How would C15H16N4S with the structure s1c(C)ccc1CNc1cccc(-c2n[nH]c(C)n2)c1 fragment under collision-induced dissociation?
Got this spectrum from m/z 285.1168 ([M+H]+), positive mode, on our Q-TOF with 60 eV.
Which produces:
- mz=111.0266 rel=1000 assignment=C6H7S+
- mz=147.0795 rel=532
- mz=77.0392 rel=275 assignment=C6H5+
- mz=78.0468 rel=205 assignment=C6H6+
- mz=106.0527 rel=169
- mz=173.0826 rel=50 assignment=C9H9N4+
- mz=105.0448 rel=43
- mz=92.0498 rel=42 assignment=C6H6N+
- mz=118.0527 rel=37
- mz=104.0504 rel=37 assignment=C7H6N+
- mz=85.0110 rel=35 assignment=C4H5S+
- mz=79.0423 rel=33
